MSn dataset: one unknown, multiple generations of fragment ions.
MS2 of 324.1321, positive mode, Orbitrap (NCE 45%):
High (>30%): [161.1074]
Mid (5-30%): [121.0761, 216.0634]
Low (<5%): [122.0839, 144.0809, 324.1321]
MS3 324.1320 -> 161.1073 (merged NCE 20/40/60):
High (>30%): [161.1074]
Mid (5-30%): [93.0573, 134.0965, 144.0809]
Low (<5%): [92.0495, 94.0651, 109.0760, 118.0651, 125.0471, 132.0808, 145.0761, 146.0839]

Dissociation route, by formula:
C16H17F3N3O+ -(C6H4F3NO)-> C10H13N2+
Adduct: [M+H]+
Formula: C16H16F3N3O
Smiles: Cc1cc(N2CCC(Oc3ccc(C(F)(F)F)cn3)C2)ccn1
